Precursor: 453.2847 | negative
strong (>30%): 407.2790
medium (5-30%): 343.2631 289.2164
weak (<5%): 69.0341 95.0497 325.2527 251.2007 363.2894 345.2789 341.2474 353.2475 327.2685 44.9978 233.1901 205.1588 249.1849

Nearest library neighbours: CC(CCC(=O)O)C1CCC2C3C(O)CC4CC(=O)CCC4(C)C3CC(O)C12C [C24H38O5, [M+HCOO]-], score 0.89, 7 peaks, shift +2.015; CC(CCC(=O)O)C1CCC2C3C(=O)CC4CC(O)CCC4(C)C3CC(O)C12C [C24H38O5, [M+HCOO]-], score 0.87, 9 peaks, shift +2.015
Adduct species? [M+HCOO]-
Possible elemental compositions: C24H40O5 (-2.6 ppm), C20H36F4N4 (-2.7 ppm), C20H36N6O3 (+3.9 ppm), C17H40N6O3S (-4.3 ppm); 15 CHNOPSFCl formulas within 5 ppm
What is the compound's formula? C24H40O5
Which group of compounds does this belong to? Steroids and steroid derivatives / Bile acids, alcohols and derivatives
Structural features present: carboxylic acid; alcohol; steroid-type tetracycle
Compound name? cholic acid
Structure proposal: CC(CCC(=O)O)C1CCC2C3C(O)CC4CC(O)CCC4(C)C3CC(O)C12C
Which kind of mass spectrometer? Orbitrap ID-X
Energy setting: NCE 15/20/60 merged
